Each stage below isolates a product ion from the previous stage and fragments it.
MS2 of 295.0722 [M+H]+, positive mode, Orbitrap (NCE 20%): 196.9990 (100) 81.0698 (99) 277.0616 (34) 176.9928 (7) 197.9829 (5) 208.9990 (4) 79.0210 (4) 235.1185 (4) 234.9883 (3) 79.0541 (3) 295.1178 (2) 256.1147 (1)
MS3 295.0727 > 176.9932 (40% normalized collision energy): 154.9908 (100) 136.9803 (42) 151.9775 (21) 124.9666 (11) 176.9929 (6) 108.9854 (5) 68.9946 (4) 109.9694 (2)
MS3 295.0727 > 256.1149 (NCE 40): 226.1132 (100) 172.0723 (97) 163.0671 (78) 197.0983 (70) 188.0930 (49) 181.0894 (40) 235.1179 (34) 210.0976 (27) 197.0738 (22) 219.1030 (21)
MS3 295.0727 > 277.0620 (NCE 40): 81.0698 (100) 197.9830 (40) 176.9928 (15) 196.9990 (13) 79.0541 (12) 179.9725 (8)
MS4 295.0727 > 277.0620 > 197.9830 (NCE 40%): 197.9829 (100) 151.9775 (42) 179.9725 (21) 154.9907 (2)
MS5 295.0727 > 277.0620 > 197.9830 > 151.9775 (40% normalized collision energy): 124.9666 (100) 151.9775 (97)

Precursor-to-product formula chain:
C11H14F3N2O2S+ -(C6H11FO)-> C5H3F2N2OS+
C11H14F3N2O2S+ -(H2O)-> C11H12F3N2OS+
Formula: C11H13F3N2O2S
Smiles: O=C(NCC1(O)CCCC1)c1ncsc1C(F)(F)F
